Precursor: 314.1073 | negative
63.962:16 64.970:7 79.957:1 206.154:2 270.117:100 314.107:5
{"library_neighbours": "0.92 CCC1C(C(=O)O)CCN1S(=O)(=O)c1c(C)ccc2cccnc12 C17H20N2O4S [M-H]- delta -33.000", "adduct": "[M-H]-", "formula": "C14H21NO5S", "fragments": "270.117 C13H20NO3S-; 64.970 HO2S-; 63.962 O2S-", "neutral_losses": "CO2 (carbon dioxide) to 270.117", "smiles": "O=C(O)C1(C(=O)NCC2CCS(=O)(=O)C2)CC2(CCC2)C1", "name": "2-{[(1,1-dioxo-1lambda6-thiolan-3-yl)methyl]carbamoyl}spiro[3.3]heptane-2-carboxylic acid", "instrument": "Orbitrap ID-X", "collision_energy": "NCE 20"}
